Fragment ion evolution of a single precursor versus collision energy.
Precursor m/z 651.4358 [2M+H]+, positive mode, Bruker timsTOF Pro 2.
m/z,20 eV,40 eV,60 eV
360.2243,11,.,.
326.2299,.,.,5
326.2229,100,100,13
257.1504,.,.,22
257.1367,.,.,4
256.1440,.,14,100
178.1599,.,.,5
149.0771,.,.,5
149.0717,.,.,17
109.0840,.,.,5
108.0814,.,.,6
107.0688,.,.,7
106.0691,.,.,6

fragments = 326.2229 C20H28N3O+, 149.0717 C8H9N2O+
formula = C20H27N3O
smiles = Cc1cnccc1CNC(=O)c1cccc(NC(C)C(C)C)c1C
